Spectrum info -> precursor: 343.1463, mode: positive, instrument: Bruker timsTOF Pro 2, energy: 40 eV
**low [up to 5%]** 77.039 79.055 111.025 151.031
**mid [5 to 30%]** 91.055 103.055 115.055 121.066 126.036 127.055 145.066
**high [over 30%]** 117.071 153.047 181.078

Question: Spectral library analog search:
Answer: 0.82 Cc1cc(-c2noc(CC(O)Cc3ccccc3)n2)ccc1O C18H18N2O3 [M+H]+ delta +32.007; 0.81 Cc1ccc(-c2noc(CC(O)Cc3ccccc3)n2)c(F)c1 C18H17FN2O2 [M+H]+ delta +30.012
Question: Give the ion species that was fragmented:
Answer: [M+H]+
Question: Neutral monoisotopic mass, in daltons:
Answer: 342.1380
Question: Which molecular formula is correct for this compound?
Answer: C19H19FN2O3
Question: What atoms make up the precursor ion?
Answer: C19H20FN2O3+
Question: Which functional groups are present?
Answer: alcohol; benzene ring; aryl fluoride
Question: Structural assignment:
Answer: CCOc1ccc(-c2noc(CC(O)Cc3ccccc3)n2)cc1F
